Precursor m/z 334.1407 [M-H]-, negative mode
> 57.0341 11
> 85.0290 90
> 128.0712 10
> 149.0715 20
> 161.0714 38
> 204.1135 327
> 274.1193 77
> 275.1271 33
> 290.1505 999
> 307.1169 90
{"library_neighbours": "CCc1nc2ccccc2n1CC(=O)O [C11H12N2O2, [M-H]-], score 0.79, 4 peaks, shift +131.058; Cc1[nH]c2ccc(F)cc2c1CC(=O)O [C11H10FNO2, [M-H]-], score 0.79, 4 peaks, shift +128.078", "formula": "C16H21N3O5", "precursor_ion": "C16H20N3O5-", "groups": "carboxylic acid; amide; methoxy; aniline nitrogen; benzene ring; piperazine", "smiles": "COC(C)(C(=O)O)C(=O)N1CCN(c2ccc(C(N)=O)cc2)CC1", "instrument": "Orbitrap ID-X", "collision_energy": "NCE 15%"}
